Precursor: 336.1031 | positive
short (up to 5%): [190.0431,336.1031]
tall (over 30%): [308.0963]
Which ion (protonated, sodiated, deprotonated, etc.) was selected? [M+H]+. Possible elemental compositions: C16H13N7S (+1.5 ppm), C13H14FN7OS (-1.9 ppm), C15H15ClFN5O (+2.7 ppm); 39 CHNOPSFCl formulas within 5 ppm. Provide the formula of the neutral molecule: C16H13N7S. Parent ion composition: C16H14N7S+. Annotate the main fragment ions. 190.0431 C9H8N3S+. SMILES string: Cc1cccnc1Nc1nc(-c2cccc(-n3cnnn3)c2)cs1. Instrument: Orbitrap ID-X. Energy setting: NCE 15%.
